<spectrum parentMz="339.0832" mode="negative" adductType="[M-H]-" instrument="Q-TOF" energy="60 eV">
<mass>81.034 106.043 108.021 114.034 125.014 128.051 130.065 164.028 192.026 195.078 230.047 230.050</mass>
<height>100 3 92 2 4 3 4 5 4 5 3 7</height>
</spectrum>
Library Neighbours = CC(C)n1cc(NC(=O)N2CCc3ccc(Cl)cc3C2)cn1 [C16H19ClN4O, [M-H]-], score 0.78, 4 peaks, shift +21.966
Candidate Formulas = C15H15ClF2N4O (+0.7 ppm), C14H20Cl2F2N2O (-4.7 ppm), C9H18Cl2N8O2 (-7.4 ppm), C13H25O4PS2 (-8.0 ppm), C14H25ClO3S2 (-8.5 ppm); 100 CHNOPSFCl formulas within 10 ppm
Formula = C15H15ClF2N4O
Smiles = O=C(Nc1cnn(CC(F)F)c1)N1CCc2cc(Cl)ccc2C1
